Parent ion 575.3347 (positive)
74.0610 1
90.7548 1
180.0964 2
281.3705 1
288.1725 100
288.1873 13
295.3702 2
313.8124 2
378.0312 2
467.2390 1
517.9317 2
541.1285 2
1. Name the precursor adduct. [2M+H]+
2. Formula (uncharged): C16H21N3O2
3. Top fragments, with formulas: 288.1725 C16H22N3O2+
4. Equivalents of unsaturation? 8
5. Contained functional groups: amide, alcohol, pyridine, imidazole
6. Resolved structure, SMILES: Cc1cn2ccc(C(=O)NC3CCC(CO)CC3)cc2n1
7. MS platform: Bruker timsTOF Pro 2
8. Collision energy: stepped 20/40/60 eV
9. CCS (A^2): 249.8
